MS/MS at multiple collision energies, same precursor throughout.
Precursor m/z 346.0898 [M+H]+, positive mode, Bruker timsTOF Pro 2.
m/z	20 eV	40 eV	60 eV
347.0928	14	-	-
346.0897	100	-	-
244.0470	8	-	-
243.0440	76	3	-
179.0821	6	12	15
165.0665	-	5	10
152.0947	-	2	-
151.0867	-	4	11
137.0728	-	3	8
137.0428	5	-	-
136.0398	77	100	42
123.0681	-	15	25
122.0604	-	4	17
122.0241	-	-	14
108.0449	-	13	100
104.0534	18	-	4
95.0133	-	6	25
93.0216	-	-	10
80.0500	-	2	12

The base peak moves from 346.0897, C13H20N3O4S2+, at the lowest energy to 108.0449, C6H6NO+, at the highest.
1. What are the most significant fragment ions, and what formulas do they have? 243.0440 C9H11N2O4S+, 179.0821 C9H11N2O2+, 165.0665 C8H9N2O2+, 151.0867 C8H11N2O+, 136.0398 C7H6NO2+, 122.0241 C6H4NO2+, 108.0449 C6H6NO+, 104.0534 C4H10NS+
2. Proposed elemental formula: C13H19N3O4S2
3. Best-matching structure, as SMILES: COc1ccc(C(=O)NCCS(=O)(=O)N2CCSCC2)cn1
